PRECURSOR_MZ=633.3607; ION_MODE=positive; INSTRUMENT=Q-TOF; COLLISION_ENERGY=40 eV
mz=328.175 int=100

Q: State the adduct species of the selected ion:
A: [2M+Na]+
Q: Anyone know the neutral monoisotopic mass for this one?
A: 305.1852
Q: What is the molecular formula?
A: C15H23N5O2
Q: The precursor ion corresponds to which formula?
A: C30H46N10NaO4+
